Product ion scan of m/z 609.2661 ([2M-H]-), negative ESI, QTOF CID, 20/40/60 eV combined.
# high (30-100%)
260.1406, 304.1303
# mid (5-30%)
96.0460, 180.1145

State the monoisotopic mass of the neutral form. 305.1376
Formula, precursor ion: C30H37N6O8-
Any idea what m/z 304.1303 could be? C15H18N3O4-
What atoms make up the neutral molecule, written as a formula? C15H19N3O4
Tentative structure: Cc1nn(C)c(C)c1C(C)C(=O)NCc1ccc(C(=O)O)o1
